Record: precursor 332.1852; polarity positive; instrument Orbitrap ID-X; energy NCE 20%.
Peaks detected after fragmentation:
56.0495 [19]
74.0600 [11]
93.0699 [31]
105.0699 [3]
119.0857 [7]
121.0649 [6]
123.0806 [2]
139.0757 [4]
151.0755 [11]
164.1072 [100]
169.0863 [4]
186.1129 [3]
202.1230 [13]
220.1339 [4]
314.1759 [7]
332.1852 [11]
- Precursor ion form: [M+H]+
- Composition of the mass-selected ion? C19H26NO4+
- Formula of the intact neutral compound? C19H25NO4
- Compound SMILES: CCc1ccccc1CC(=O)NC1CCOC2(C1)CC(C(=O)O)C2
